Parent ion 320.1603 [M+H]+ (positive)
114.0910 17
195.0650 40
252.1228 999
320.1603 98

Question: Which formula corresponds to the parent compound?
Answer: C16H21N3O4
Question: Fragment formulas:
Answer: 252.1228 C13H18NO4+; 195.0650 C10H11O4+
Question: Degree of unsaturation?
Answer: 8
Question: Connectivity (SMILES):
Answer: COc1cc(C(=O)NCCCn2ccnc2)cc(OC)c1OC
Question: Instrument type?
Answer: Orbitrap ID-X
Question: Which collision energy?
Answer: 20% (normalized)
